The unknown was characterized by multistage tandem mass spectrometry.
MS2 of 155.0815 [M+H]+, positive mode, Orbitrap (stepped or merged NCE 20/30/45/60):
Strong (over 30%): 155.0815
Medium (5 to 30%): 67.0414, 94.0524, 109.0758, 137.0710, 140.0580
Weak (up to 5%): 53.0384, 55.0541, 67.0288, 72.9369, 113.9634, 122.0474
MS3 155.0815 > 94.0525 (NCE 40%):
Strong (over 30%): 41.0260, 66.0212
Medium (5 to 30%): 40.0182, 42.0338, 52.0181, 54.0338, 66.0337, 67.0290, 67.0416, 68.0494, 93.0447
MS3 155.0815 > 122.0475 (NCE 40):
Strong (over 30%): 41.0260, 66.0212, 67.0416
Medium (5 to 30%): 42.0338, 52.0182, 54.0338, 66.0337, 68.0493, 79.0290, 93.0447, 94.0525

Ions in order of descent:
C7H11N2O2+ -(C2H5O2)-> C5H6N2+
C7H11N2O2+ -(CH5O)-> C6H6N2O+
Formula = C7H10N2O2
Smiles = CC(C)c1cc(C(=O)O)n[nH]1
